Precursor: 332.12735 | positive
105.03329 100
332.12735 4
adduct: [M+H]+
candidate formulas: C13H18F5NO3 (-1.8 ppm), C21H17NO3 (-2.3 ppm), C8H16F3N7O4 (-4.6 ppm); 30 CHNOPSFCl formulas within 5 ppm
formula: C21H17NO3
rdbe: 14
smiles: c1cccc(C(=O)Nc2ccc(C)c(OC(=O)c3ccccc3)c2)c1
instrument: Orbitrap ID-X
collision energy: NCE 30%
